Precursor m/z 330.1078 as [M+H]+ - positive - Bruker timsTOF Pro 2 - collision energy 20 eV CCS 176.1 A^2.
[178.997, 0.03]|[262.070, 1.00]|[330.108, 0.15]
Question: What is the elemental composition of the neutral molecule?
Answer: C17H16FN3OS
Question: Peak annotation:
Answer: 262.070 C14H13FNOS+
Question: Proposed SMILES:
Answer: O=C(c1cc2cc(F)ccc2s1)N1CCCC1Cn1cccn1
